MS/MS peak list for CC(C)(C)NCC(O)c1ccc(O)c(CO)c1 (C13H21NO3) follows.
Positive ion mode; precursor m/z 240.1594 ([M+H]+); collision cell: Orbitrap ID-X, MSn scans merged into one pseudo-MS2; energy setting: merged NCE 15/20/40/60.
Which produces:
{"mass_to_charge": [240.159,222.149,166.086,148.075,133.052,130.065,121.065,120.081,118.065,103.054,95.049,93.070,91.054,80.049,79.054,77.038,65.038,57.070,55.018,53.038], "h": [18,64,49,100,15,17,29,8,4,10,28,9,23,4,12,7,5,13,9,4]}
